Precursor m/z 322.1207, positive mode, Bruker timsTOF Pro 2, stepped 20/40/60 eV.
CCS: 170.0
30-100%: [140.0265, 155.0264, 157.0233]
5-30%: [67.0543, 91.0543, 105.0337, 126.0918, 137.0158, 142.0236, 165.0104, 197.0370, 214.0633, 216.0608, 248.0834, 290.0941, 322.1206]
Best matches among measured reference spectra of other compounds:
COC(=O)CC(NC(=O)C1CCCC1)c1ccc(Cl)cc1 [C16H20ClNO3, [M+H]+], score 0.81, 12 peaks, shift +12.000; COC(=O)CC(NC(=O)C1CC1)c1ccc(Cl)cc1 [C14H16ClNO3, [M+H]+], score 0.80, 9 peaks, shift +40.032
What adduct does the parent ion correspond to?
[M+H]+
Monoisotopic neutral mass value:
321.1132
Candidate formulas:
C17H20ClNO3 (+0.8 ppm), C14H21ClFNO4 (-2.8 ppm), C13H21F2N3S2 (-3.3 ppm), C8H21F2N5O2S2 (+9.2 ppm); 53 CHNOPSFCl formulas within 10 ppm
So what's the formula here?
C17H20ClNO3
Do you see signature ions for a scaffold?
91.0543 = benzyl/tropylium
Deduced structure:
COC(=O)CC(NC(=O)CC1C=CCC1)c1ccccc1Cl
